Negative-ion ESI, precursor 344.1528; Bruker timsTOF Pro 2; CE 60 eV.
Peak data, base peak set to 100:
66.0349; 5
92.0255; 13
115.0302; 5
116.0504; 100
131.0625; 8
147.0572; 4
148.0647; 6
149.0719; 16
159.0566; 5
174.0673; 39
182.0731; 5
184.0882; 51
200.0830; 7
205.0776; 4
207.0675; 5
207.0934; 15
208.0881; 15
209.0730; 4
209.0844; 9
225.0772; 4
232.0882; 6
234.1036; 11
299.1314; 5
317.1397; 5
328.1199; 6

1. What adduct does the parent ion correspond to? [M-H]-
2. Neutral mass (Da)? 345.1590
3. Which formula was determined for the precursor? C20H18N5O-
4. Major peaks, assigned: 184.0882 C11H10N3-; 174.0673 C9H8N3O-; 116.0504 C8H6N-
5. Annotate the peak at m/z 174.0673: C9H8N3O-
6. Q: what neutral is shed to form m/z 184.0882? C9H8N2O
7. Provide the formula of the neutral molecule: C20H19N5O
8. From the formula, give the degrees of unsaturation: 14
9. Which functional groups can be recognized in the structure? phenol, aniline nitrogen, benzene ring, pyrimidine
10. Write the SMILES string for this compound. c1cccc(Cc2nccc(N3Cc4nc(C5CC5)nc(O)c4C3)n2)c1
11. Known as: 6-(2-benzylpyrimidin-4-yl)-2-cyclopropyl-5H,6H,7H-pyrrolo[3,4-d]pyrimidin-4-ol
